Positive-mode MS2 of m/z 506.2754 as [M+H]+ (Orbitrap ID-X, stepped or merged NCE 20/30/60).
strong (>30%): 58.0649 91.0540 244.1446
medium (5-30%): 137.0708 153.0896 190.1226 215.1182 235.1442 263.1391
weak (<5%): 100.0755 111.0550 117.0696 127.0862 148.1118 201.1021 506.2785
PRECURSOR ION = C28H36N5O4+
FRAGMENTS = 244.1446 C14H18N3O+, 235.1442 C13H19N2O2+, 215.1182 C13H15N2O+, 91.0540 C7H7+, 58.0649 C3H8N+
FORMULA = C28H35N5O4
GROUPS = amide; lactam; primary amine; benzene ring
NAME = Capromorelin
SMILES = CN1N=C2CCN(C(=O)C(COCc3ccccc3)NC(=O)C(C)(C)N)CC2(Cc2ccccc2)C1=O
